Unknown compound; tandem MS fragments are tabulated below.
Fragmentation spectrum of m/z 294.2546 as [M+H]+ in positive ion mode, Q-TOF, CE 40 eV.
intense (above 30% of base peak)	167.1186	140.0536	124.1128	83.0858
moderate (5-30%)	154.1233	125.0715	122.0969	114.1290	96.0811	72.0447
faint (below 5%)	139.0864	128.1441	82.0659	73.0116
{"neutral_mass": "293.2467", "precursor_ion": "C17H32N3O+", "fragments": "167.1186 C9H15N2O+, 125.0715 C6H9N2O+, 124.1128 C8H14N+, 114.1290 C7H16N+, 83.0858 C6H11+", "formula": "C17H31N3O", "rdbe": "4", "groups": "tertiary amine; urea; piperidine", "smiles": "C=CCN1CCC(NC(=O)N(CC)C2CCCCC2)CC1", "name": "3-cyclohexyl-3-ethyl-1-[1-(prop-2-en-1-yl)piperidin-4-yl]urea"}
